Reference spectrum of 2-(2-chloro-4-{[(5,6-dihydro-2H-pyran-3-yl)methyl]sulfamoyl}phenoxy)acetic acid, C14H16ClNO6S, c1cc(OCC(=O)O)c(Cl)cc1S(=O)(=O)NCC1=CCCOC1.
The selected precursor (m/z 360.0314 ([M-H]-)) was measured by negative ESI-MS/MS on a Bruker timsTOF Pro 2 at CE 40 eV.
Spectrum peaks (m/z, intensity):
High (>30%): [126.995 272.015 302.026]
Mid (5-30%): [125.987 140.998 141.982 189.950 204.961]
Ion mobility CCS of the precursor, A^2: 237.5
